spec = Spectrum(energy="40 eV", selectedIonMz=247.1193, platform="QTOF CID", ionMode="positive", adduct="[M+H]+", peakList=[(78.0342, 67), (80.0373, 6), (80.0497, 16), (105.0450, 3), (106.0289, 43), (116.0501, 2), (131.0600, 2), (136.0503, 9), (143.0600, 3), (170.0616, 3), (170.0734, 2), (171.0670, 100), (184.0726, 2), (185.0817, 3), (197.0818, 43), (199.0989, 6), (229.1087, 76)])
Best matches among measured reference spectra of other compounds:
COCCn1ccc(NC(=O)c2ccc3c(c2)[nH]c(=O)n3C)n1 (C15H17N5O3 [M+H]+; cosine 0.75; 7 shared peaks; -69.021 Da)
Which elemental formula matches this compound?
C12H14N4O2
Neutral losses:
H2O (water) to 229.1087
Which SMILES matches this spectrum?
COCCn1ccc(NC(=O)c2cccnc2)n1
